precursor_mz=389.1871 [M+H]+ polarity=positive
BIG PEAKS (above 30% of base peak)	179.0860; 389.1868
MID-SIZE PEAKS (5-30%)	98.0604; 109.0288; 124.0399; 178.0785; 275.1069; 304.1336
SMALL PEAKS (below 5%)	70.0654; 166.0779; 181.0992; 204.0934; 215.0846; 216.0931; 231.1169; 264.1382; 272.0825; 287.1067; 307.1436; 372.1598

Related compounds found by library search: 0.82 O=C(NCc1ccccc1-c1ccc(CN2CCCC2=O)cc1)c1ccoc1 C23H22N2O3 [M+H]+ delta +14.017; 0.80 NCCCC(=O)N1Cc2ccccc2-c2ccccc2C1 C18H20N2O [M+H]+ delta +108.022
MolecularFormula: C24H24N2O3
What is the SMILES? c1cccc(-c2ccc(CN3CCCC3=O)cc2)c1CNC(=O)c1ccoc1C
What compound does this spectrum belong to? 2-methyl-N-({4'-[(2-oxopyrrolidin-1-yl)methyl]-[1,1'-biphenyl]-2-yl}methyl)furan-3-carboxamide
Instrument: Bruker timsTOF Pro 2
Energy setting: 20/40/60 eV combined
Collision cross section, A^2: 185.6
